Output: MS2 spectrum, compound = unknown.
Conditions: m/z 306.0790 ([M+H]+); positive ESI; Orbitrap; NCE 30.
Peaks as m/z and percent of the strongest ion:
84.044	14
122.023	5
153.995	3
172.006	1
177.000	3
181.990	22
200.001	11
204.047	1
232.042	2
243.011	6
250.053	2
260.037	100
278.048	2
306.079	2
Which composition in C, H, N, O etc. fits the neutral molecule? C15H15NO4S
Which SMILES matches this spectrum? CCOC(=O)c1c(C)[nH]c(=O)c(Sc2ccccc2)c1O
